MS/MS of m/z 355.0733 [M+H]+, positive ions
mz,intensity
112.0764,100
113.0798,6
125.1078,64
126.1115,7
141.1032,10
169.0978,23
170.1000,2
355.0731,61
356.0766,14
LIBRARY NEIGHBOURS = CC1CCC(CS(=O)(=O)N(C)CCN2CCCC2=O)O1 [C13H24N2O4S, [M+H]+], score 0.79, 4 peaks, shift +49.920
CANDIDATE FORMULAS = C15H16Cl2N4O2 (+2.8 ppm), C13H12ClF5N4 (-2.9 ppm), C18H12ClFN4O (-6.6 ppm); 145 CHNOPSFCl formulas within 10 ppm
FORMULA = C15H16Cl2N4O2
FRAGMENTS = 141.1032 C7H13N2O+, 125.1078 C7H13N2+, 112.0764 C6H10NO+
RDBE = 9
SMILES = CN(CCN1CCCC1=O)c1nc(-c2cc(Cl)cc(Cl)c2)no1
INSTRUMENT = Bruker timsTOF Pro 2
COLLISION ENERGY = 20 eV
CCS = 178.9
